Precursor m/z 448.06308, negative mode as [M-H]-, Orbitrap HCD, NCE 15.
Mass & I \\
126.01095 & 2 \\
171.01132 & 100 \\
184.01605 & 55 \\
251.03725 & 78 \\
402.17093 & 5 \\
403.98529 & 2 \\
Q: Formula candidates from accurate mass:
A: C21H20ClNO6S (+0.8 ppm), C16H23ClF3NO4S2 (-1.2 ppm), C21H18Cl2FN3O3 (-1.3 ppm), C20H15ClF3N5S (+3.3 ppm), C12H25ClN5O5PS2 (-4.4 ppm); 162 CHNOPSFCl formulas within 5 ppm
Q: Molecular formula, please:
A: C21H20ClNO6S
Q: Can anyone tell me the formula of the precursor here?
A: C21H19ClNO6S-
Q: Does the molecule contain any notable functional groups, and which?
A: amide; sulfone; methoxy; benzene ring; furan; aryl chloride
Q: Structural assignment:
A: COc1ccc(S(=O)(=O)C(CNC(=O)COc2ccc(Cl)cc2)c2ccco2)cc1
